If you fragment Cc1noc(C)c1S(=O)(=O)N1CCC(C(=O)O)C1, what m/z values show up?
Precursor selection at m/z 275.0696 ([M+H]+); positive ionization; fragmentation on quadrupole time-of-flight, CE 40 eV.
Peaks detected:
intermediate (5 to 30%): [68.050 [C4H6N+] / 70.066 [C4H8N+] / 97.052 [C5H7NO+] / 135.092 / 177.103]
dominant (over 30%): [98.060 [C5H8NO+] / 117.996 [C3H4NO2S+] / 160.007 [C5H6NO3S+]]
